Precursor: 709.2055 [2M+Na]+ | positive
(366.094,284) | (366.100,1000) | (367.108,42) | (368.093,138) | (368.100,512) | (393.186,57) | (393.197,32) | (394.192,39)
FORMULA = C18H18ClN3O2
RDBE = 11
INSTRUMENT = Bruker timsTOF Pro 2
COLLISION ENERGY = 20 eV
CCS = 263.0
